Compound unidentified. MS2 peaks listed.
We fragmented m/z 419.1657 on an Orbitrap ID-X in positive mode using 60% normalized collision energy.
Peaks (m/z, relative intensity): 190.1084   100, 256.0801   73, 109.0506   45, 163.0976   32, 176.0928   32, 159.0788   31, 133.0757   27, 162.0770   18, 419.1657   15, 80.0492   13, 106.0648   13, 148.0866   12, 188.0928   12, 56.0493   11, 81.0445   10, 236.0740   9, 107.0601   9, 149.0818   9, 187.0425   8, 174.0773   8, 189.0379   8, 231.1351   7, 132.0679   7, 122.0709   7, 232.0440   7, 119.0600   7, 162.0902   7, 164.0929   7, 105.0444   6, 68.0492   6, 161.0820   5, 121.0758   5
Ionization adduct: [M+H]+
What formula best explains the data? C17H17F3N10
Can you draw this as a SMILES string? Cc1nc2ncnn2c(N2CCN(c3ccc4nnc(C(F)(F)F)n4n3)CC2)c1C
